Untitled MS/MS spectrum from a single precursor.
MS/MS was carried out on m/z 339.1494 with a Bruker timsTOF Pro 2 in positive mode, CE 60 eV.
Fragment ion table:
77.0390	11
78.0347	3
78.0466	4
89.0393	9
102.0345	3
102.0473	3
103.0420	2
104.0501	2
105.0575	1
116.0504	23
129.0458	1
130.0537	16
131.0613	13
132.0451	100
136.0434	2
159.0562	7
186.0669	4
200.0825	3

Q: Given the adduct [M+H]+, what is the neutral mass? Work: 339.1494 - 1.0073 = 338.1421 Da.
Mass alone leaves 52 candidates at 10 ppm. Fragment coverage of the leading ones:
C15H20ClFN6 -0.2 ppm, 100%
C10H17F3N8O2 -1.6 ppm, 100%
C13H16F2N8O +1.8 ppm, 100%
C15H22N4O3S +2.5 ppm, 100%
Both C15H22N4O3S and C15H20ClFN6 account for the product ions equally. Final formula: C15H22N4O3S (+2.5 ppm, RDBE 7).
Consistent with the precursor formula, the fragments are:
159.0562 C9H7N2O+, loss of C6H16N2O2S
131.0613 C8H7N2+, loss of C7H16N2O3S
130.0537 C8H6N2+, loss of C7H17N2O3S
116.0504 C8H6N+, loss of C7H17N3O3S
89.0393 C7H5+, loss of C8H18N4O3S
78.0466 C6H6+, loss of C9H17N4O3S
77.0390 C6H5+, loss of C9H18N4O3S; phenyl
Here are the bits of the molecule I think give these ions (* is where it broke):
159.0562 *Cc1ccc(-c2noc(*)n2)cc1
89.0393 *Cc1ccc(*)cc1
78.0466 *c1ccc(*)cc1
77.0390 *c1ccc(*)cc1
Final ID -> CCS(=O)(=O)NC(C)c1nc(-c2ccc(CN(C)C)cc2)no1 | C15H22N4O3S
